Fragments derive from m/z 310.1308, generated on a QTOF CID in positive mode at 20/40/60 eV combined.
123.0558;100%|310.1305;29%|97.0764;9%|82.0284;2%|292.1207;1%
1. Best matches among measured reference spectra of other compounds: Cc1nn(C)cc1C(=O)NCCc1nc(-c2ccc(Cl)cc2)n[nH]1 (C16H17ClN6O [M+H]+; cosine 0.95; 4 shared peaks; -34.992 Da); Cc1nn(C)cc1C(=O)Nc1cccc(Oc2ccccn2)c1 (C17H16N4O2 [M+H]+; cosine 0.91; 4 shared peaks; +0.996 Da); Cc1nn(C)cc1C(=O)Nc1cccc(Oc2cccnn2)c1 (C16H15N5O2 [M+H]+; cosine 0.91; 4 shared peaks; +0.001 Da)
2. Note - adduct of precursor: [M+H]+
3. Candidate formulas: C15H20ClN3O2 (-2.9 ppm), C16H15N5O2 (+3.1 ppm), C8H16F5N5O2 (+3.6 ppm), C12H20FNO7 (+3.7 ppm), C8H20ClN9S (-5.1 ppm); 32 CHNOPSFCl formulas within 10 ppm
4. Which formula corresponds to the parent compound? C16H15N5O2
5. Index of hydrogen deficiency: 12
6. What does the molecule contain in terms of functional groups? amide, benzene ring, pyrazole
7. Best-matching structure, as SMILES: Cc1c(C(=O)Nc2cccc(Oc3cnccn3)c2)cnn1C
